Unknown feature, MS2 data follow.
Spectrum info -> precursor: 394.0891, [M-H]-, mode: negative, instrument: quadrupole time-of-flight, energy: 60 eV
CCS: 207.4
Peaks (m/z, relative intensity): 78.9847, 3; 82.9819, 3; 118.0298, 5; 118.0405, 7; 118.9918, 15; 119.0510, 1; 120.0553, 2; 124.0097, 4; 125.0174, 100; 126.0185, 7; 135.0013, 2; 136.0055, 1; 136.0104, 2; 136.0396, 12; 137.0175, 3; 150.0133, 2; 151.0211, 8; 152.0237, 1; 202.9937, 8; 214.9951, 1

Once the [M-H]- adduct is accounted for, M = 394.0891 + 1.0073 = 395.0964 Da.
Exam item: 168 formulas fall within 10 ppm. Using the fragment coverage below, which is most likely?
C11H22N7O3PS2 +0.2 ppm, 100%
C14H19F2N3O6S +0.3 ppm, 100%
C12H22ClN7O2S2 -0.3 ppm, 100%
C17H21N3O4S2 -2.5 ppm, 100%
Tied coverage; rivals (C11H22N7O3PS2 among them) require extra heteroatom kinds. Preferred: C17H21N3O4S2, -2.5 ppm, RDBE 9.
Main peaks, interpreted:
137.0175 C6H5N2S-, loss of C11H15NO4S
136.0396 C7H6NO2-, loss of C10H14N2O2S2
125.0174 C5H5N2S-, loss of C12H15NO4S
124.0097 C5H4N2S-, loss of C12H16NO4S
118.0298 C7H4NO-, loss of C10H16N2O3S2
The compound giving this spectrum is N-{5-[2-(propan-2-yloxy)benzoyl]-4H,5H,6H,7H-[1,3]thiazolo[5,4-c]pyridin-2-yl}methanesulfonamide, C17H21N3O4S2, SMILES CC(C)Oc1ccccc1C(=O)N1CCc2nc(NS(C)(=O)=O)sc2C1.
